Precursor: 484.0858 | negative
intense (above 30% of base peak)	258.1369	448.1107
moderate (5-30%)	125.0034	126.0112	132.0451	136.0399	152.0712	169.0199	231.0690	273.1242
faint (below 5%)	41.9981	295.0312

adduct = [M+Cl]-
candidate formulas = C14H21ClFN9O3S (+0.7 ppm), C21H24ClN3O4S (-2.7 ppm), C11H24F4N3O9P (-5.0 ppm); 142 CHNOPSFCl formulas within 5 ppm
formula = C21H24ClN3O4S
fragments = 448.1107 C21H23ClN3O4S-; 295.0312 C13H12ClN2O2S-; 152.0712 C8H10NO2-; 136.0399 C7H6NO2-; 132.0451 C8H6NO-; 126.0112 C6H5ClN-; 41.9981 CNO-
neutral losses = ClH (hydrogen chloride) to 448.1107
groups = amide, lactam, aniline nitrogen, sulfonamide, benzene ring, aryl chloride
smiles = O=S(=O)(Nc1ccc(Cl)cc1)c1cc(NC(=O)C2CC(=O)NC(CC)C2)ccc1C
instrument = Orbitrap ID-X
collision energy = stepped or merged NCE 15/20/60
